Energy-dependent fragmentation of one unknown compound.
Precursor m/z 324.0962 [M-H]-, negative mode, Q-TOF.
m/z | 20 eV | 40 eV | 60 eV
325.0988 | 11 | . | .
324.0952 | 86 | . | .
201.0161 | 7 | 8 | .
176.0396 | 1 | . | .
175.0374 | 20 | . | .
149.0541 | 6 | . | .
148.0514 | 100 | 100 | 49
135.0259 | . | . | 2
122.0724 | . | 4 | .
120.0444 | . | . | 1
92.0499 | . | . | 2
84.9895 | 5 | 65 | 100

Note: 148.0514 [C7H6N3O-] is the top peak at low CE, replaced by 84.9895 [CF3O-] once the energy is high.
{"fragments": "175.0374 C8H6F3O-; 148.0514 C7H6N3O-; 84.9895 CF3O-", "formula": "C15H14F3N3O2", "smiles": "O=C(Cc1cccc(OC(F)(F)F)c1)Nc1cc(C2CC2)n[nH]1"}
